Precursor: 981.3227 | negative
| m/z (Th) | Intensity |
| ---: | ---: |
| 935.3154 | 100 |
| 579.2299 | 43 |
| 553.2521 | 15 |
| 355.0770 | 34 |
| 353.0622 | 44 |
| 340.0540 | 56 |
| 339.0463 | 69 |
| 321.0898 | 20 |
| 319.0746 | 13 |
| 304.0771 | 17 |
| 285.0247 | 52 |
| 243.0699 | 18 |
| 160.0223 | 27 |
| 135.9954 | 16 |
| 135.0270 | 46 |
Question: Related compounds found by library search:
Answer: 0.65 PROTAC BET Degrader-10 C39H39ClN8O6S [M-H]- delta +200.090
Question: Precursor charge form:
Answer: [M+HCOO]-
Question: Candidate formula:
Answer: C48H54Cl2N10O2S2
Question: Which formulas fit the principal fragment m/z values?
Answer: 935.3154 C48H53Cl2N10O2S2-; 553.2521 C29H38ClN6OS-; 135.9954 C7H3ClN-
Question: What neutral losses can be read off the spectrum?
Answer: CH2O2 (formic acid from the adduct) to 935.3154
Question: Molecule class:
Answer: Organoheterocyclic compounds / Thienodiazepines
Question: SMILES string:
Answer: c1cc(Cl)ccc1C1=NC(CC(=O)NCCCCCCCCCCNC(=O)CC2N=C(c3ccc(Cl)cc3)c3c(sc(C)c3C)-n3c(C)nnc32)c2nnc(C)n2-c2sc(C)c(C)c21
Question: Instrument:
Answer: Orbitrap ID-X
Question: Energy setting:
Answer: NCE 15/20/60 merged
